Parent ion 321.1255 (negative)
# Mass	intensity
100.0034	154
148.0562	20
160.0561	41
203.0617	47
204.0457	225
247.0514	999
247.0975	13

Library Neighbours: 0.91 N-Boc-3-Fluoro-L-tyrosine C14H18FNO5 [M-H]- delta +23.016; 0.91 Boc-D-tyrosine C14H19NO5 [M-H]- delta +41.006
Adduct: [M-H]-
Formula: C16H19FN2O4
Smiles: c12cc(F)ccc1[nH]cc2CC(NC(=O)OC(C)(C)C)C(=O)O
Instrument: Orbitrap ID-X
Collision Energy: 20% (normalized)
